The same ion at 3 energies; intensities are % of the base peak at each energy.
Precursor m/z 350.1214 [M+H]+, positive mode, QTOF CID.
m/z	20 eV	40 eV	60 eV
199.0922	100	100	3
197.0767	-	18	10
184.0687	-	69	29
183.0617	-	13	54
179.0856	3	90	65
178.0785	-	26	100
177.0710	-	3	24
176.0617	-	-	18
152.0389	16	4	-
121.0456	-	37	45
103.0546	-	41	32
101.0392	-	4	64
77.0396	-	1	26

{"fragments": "199.0922 C14H12F+, 197.0767 C14H10F+, 179.0856 C14H11+, 176.0617 C14H8+, 152.0389 C4H10NO3S+, 121.0456 C8H6F+, 103.0546 C8H7+", "formula": "C18H20FNO3S", "smiles": "CCS(=O)(=O)CC(=O)NC(Cc1ccccc1)c1ccccc1F"}
